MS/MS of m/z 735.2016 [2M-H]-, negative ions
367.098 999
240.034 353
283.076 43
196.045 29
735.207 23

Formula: C16H20N2O6S
Smiles: O=C(O)CC1CN(C(=O)c2ccc(N3CCCS3(=O)=O)cc2)CCO1
Instrument: Bruker timsTOF Pro 2
Collision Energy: stepped 20/40/60 eV
Ccs: 250.3
